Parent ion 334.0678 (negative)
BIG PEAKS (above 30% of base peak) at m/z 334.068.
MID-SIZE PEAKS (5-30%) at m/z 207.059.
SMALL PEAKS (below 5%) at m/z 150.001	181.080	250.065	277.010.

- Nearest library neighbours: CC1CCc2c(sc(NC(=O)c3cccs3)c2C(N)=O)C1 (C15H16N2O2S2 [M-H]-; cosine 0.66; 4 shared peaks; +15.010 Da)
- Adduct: [M-H]-
- Determine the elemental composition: C15H17N3O2S2
- Which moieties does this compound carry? amide; tertiary amine; thiophene
- Proposed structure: CCN1CCc2c(sc(NC(=O)c3cccs3)c2C(N)=O)C1
- MS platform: Orbitrap ID-X
- Energy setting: 20% (normalized)
